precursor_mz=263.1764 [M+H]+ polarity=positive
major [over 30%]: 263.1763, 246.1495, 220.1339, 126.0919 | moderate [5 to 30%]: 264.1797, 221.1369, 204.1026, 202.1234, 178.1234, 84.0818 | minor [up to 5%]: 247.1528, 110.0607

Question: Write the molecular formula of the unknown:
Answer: C15H22N2O2
Question: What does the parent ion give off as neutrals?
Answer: H3N (ammonia) to 246.1495
Question: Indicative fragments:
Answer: 84.0818 = tetrahydropyridinium (piperidine type)
Question: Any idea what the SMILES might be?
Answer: c1cccc(OC2CCN(C(=O)CC(C)N)CC2)c1
Question: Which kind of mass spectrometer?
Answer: Bruker timsTOF Pro 2
Question: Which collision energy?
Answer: 20 eV
Question: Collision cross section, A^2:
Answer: 169.2
